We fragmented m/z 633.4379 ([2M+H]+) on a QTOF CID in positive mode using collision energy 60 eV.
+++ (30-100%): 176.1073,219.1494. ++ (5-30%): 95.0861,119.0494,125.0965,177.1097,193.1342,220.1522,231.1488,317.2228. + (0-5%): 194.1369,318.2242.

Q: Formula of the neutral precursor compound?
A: C19H28N2O2
Q: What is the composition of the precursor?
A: C38H57N4O4+
Q: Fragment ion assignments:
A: 317.2228 C19H29N2O2+, 231.1488 C14H19N2O+, 219.1494 C13H19N2O+, 193.1342 C11H17N2O+, 176.1073 C11H14NO+, 125.0965 C8H13O+, 119.0494 C8H7O+, 95.0861 C7H11+
Q: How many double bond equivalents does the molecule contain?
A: 7
Q: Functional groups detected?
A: amide; secondary amine; benzene ring
Q: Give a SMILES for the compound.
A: CCCNC(=O)c1cccc(CNC2CCOC3(CCC3)C2)c1
Q: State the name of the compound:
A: 3-[({5-oxaspiro[3.5]nonan-8-yl}amino)methyl]-N-propylbenzamide
